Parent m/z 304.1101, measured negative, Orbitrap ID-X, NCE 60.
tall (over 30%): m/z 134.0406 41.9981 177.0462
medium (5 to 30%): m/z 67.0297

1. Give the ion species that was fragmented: [M-H]-
2. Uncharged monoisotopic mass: 305.1176
3. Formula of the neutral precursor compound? C15H16FN3O3
4. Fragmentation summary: 134.0406 C8H5FN-, 67.0297 C3H3N2-, 41.9981 CNO-
5. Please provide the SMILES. NC(=O)C1(O)CCN(C(=O)c2cc3c(F)cccc3[nH]2)CC1
